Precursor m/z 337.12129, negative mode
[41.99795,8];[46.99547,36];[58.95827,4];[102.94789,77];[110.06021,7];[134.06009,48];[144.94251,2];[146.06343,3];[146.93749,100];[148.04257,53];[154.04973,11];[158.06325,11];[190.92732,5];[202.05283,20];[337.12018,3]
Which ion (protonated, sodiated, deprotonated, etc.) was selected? [M-H]-. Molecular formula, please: C16H22N2O4S. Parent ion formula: C16H21N2O4S-. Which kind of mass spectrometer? Orbitrap ID-X. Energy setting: NCE 30%.
